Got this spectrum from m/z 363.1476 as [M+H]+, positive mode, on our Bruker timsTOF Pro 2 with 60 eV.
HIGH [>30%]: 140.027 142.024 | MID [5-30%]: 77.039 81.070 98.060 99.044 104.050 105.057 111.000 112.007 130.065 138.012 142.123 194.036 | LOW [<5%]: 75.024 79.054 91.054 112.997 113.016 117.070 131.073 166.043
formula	C19H23ClN2O3
fragments	142.123 C8H16NO+, 140.027 C7H7ClN+, 105.057 C7H7N+
smiles	O=C1CC(C(=O)N2CCOC3CCCCC32)CN1c1ccc(Cl)cc1
